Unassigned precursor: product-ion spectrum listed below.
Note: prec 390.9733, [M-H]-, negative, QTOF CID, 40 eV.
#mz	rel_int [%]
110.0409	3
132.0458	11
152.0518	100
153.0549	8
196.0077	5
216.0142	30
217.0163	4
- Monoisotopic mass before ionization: 391.9801
- Label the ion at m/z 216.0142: C8H7FNO3S-
- Identify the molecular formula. C14H11Cl2FN2O4S
- Degree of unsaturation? 9
- Can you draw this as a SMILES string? CC(=O)Nc1cc(S(=O)(=O)Nc2cc(Cl)c(Cl)cc2O)ccc1F
